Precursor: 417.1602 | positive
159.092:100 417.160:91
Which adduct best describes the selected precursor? [M+H]+
Anyone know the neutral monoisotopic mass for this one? 416.1518
Candidate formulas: C18H31Cl2FO5 (-0.8 ppm), C18H18F2N8O2 (+2.0 ppm), C17H23ClF2N6O2 (-2.4 ppm), C20H24N4O4S (+2.6 ppm), C13H27ClFN6O4P (+6.1 ppm); 172 CHNOPSFCl formulas within 10 ppm
Write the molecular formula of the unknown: C20H24N4O4S
Fragment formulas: 159.092 C10H11N2+
Identify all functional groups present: amide; sulfonamide; benzene ring; pyrrolidine; furan; imidazole
Common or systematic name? N-[2-(1H-1,3-benzodiazol-2-yl)propan-2-yl]-5-methyl-4-(pyrrolidine-1-sulfonyl)furan-2-carboxamide
Output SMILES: Cc1oc(C(=O)NC(C)(C)c2nc3ccccc3[nH]2)cc1S(=O)(=O)N1CCCC1
Instrument: Bruker timsTOF Pro 2
Energy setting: 20 eV
Collision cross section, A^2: 211.3
